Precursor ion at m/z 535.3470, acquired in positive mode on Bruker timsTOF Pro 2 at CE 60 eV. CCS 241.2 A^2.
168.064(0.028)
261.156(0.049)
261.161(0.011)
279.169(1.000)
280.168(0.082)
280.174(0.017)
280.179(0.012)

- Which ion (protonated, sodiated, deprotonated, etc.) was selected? [2M+Na]+
- From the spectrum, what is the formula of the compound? C13H24N2O3
- Peak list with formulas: 279.169 C13H24N2NaO3+
- Substructures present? amide; alcohol; tertiary amine; morpholine
- Compound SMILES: O=C(CN1CCOCC1)NCC1(O)CCCCC1
